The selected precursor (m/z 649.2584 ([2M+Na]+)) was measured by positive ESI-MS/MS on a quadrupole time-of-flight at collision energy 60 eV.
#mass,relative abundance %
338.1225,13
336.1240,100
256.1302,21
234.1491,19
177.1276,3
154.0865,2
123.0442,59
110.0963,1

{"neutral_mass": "313.1348", "formula": "C15H23NO4S", "fragments": "336.1240 C15H23NNaO4S+; 256.1302 C14H19NNaO2+; 234.1491 C14H20NO2+; 123.0442 C7H7O2+", "groups": "amide, sulfone, furan", "smiles": "Cc1cc(C)c(C(=O)N(C)C2CCCCC2S(C)(=O)=O)o1", "name": "N-(2-methanesulfonylcyclohexyl)-N,3,5-trimethylfuran-2-carboxamide"}
